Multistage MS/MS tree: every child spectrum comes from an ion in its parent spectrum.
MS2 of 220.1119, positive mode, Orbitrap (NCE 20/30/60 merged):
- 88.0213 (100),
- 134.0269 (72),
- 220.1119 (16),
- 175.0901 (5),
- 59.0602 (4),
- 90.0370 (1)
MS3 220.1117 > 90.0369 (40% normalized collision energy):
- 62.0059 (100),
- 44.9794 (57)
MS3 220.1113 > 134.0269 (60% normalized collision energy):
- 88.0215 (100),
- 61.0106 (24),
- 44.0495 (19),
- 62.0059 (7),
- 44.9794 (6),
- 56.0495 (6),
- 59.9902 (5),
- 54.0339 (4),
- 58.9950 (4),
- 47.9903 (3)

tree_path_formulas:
C8H18N3O2S+ -(C5H10N2O2)-> C3H8NS+
C8H18N3O2S+ -(C4H10N2)-> C4H8NO2S+
Which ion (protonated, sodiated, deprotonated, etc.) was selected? [M+H]+
Elemental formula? C8H17N3O2S
Class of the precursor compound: Organic acids and derivatives / Carboxylic acids and derivatives
SMILES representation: CC(N)=NCCSCCC(N)C(=O)O
